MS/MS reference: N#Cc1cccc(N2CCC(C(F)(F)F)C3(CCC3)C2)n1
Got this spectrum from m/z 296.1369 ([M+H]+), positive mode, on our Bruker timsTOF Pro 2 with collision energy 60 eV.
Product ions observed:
M [5-30%]: m/z 75.024; 76.019; 77.040; 79.055; 83.030; 85.046; 91.055; 92.038; 93.045; 105.045; 115.055; 120.056; 127.036; 132.056; 144.056; 194.072
S [above 30% of base peak]: m/z 95.030; 103.030; 109.046; 115.036
